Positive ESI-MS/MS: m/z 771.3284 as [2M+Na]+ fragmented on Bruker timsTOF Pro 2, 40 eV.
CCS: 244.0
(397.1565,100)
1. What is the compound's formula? C15H21F3N6O2
2. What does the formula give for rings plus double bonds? 7
